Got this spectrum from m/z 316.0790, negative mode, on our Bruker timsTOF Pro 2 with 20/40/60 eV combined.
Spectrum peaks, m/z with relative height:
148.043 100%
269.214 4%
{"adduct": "[M-H]-", "candidate_formulas": "C9H15ClF3N5O2 (-1.1 ppm), C12H19N3O3S2 (-1.6 ppm), C11H14F2N5O2P (+3.0 ppm), C9H20NO9P (-4.1 ppm), C10H16N5O5P (-8.3 ppm); 58 CHNOPSFCl formulas within 10 ppm", "formula": "C12H19N3O3S2", "smiles": "CCc1cnc(CNC(=O)N2CCCS(=O)(=O)CC2)s1"}
